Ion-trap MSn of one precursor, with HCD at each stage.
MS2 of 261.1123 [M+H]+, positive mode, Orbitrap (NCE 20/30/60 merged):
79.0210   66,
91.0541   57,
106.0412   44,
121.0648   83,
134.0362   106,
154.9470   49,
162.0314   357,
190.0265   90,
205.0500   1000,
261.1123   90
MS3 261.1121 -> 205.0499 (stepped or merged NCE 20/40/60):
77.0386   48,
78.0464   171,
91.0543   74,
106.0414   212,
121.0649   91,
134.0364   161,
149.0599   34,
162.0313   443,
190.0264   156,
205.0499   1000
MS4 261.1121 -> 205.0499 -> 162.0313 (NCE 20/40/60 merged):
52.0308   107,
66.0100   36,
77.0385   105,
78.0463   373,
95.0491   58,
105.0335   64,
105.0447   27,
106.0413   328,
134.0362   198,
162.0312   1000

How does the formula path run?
C15H17O4+ -(C4H8)-> C11H9O4+ -(C2H3O)-> C9H6O3+
Molecular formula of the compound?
C15H16O4
Which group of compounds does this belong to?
Phenylpropanoids and polyketides > Coumarins and derivatives > Hydroxycoumarins
Translate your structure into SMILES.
COc1cc2ccc(=O)oc2c(CC=C(C)C)c1O
Identified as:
Cedrelopsin
Most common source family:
Rutaceae
